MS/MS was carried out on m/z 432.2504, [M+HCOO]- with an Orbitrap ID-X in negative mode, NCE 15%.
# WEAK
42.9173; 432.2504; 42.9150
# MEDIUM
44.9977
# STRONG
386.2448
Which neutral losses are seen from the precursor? CH2O2 (formic acid from the adduct) to 386.2448
From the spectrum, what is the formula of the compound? C22H33N3O3
Canonical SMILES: CC1OCC(=O)N(Cc2ccccc2)C1C(=O)NC1CC(C)(C)NC(C)(C)C1
